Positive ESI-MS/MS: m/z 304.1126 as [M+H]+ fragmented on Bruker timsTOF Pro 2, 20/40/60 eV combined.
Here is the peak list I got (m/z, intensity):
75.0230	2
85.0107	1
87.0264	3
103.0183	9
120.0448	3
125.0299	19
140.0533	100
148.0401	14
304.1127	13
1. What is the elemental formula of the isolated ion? C15H18N3O2S+
2. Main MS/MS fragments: 148.0401 C8H6NO2+, 140.0533 C7H10NS+, 125.0299 C6H7NS+
3. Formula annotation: C15H17N3O2S
4. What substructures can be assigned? amide; benzene ring; thiazole
5. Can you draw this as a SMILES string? CCc1csc(C(C)NC(=O)c2ccc(C(N)=O)cc2)n1
